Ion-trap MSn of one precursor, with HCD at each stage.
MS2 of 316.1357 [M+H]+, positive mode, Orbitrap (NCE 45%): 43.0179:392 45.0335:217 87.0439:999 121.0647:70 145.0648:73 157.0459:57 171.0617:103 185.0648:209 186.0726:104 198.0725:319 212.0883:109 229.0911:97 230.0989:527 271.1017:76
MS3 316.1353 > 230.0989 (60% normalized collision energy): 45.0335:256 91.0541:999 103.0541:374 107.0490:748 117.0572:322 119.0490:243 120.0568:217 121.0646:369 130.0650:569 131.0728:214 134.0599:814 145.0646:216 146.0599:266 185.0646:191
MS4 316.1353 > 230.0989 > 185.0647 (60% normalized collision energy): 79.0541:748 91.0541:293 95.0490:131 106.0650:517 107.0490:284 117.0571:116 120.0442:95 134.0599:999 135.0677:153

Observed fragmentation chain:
C15H20F2NO4+ -(C4H6O2)-> C11H14F2NO2+ -(C2H5O)-> C9H9F2NO+
{"formula": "C15H19F2NO4", "smiles": "C1COC(c2ccc(OC(F)F)cc2)CN1CCCC(=O)O"}
